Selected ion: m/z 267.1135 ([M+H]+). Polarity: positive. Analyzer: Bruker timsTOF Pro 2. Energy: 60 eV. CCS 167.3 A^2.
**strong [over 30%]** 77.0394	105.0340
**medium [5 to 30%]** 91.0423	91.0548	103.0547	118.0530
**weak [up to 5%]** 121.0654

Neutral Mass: 266.1055
Formula: C16H14N2O2
Diagnostic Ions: 77.0394 = phenyl
Smiles: Cc1cccc(OCc2nnc(-c3ccccc3)o2)c1
Name: 2-[(3-methylphenoxy)methyl]-5-phenyl-1,3,4-oxadiazole
